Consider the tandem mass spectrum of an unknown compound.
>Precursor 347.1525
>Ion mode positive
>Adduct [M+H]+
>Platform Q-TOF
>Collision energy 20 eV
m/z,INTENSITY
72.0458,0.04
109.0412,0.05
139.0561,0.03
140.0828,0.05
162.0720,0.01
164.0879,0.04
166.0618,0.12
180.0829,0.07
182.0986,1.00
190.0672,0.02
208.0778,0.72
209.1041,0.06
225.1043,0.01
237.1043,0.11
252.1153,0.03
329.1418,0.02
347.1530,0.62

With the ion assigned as [M+H]+, the free molecule has mass 347.1525 - 1.0073 = 346.1452.
Elemental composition C17H19FN4O3 (+3.2 ppm, RDBE 10), picked from 69 formulas within 10 ppm.
The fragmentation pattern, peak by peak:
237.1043 C12H14FN2O2+, loss of C5H6N2O
208.0778 C11H11FNO2+, loss of C6H9N3O
182.0986 C10H13FNO+, loss of C7H7N3O2
180.0829 C10H11FNO+, loss of C7H9N3O2
164.0879 C10H11FN+, loss of C7H9N3O3
139.0561 C8H8FO+, loss of C9H12N4O2
72.0458 C3H6NO+, loss of C14H14FN3O2
Fragment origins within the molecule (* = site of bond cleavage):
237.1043 *CNC(=O)N1CCOC(c2ccccc2F)C1
208.0778 *C(=O)N1CCOC(c2ccccc2F)C1
182.0986 *N1CCOC(c2ccccc2F)C1
180.0829 *N1CCOC(c2ccccc2F)C1
This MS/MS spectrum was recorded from c1(C2CN(C(=O)NCc3nc(C4CC4)no3)CCO2)ccccc1F, which has the formula C17H19FN4O3.
